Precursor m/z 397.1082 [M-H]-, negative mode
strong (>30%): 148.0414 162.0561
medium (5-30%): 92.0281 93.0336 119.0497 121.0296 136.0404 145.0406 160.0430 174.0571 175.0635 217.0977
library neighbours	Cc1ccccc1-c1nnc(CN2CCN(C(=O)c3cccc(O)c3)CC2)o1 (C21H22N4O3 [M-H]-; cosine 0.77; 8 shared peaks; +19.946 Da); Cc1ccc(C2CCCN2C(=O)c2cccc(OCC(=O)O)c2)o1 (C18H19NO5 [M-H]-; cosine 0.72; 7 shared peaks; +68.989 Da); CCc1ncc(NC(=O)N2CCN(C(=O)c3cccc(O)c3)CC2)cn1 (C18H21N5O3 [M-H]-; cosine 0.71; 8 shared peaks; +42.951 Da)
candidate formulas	C20H19ClN4O3 (+2.3 ppm), C23H23FOS2 (-4.9 ppm), C11H22ClF3N4O6 (-6.3 ppm), C12H24FN6O2PS2 (+7.8 ppm); 185 CHNOPSFCl formulas within 10 ppm
formula	C20H19ClN4O3
precursor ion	C20H18ClN4O3-
fragments	162.0561 C9H8NO2-, 148.0414 C8H6NO2-, 136.0404 C7H6NO2-
smiles	O=C(c1cccc(O)c1)N1CCN(Cc2nnc(-c3ccccc3Cl)o2)CC1
instrument	Bruker timsTOF Pro 2
collision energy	60 eV
ccs	191.7
